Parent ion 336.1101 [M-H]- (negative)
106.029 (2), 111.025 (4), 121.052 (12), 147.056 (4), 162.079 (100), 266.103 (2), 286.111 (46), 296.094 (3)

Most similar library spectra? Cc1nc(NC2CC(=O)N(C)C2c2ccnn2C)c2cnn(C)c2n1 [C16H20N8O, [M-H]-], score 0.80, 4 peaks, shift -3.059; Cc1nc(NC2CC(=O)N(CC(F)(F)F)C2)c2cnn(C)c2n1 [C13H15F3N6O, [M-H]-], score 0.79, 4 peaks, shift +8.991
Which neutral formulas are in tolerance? C15H17F2N5S (+0.3 ppm), C13H19F3N3O2P (+2.0 ppm), C8H21ClFN5O6 (+2.8 ppm), C15H14F3N5O (+6.9 ppm), C8H22F2N5O3PS (+7.3 ppm); 56 CHNOPSFCl formulas within 10 ppm
Formula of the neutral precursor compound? C15H14F3N5O
Proposed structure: Cc1nc(NCc2c(F)cccc2OC(F)F)c2cnn(C)c2n1
Name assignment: N-{[2-(difluoromethoxy)-6-fluorophenyl]methyl}-1,6-dimethyl-1H-pyrazolo[3,4-d]pyrimidin-4-amine
Which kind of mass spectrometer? Bruker timsTOF Pro 2
CE: 20/40/60 eV combined
CCS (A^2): 174.1
